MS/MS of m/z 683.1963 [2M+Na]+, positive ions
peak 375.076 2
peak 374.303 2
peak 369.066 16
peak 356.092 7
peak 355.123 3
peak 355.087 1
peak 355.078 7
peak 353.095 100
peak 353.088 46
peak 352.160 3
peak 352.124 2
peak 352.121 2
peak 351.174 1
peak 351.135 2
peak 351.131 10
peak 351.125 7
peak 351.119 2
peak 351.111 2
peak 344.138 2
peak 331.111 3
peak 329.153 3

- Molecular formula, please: C17H18N2O3S
- Proposed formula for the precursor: C34H36N4NaO6S2+
- Instrument: Bruker timsTOF Pro 2
- CE: 20 eV
- CCS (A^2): 250.7
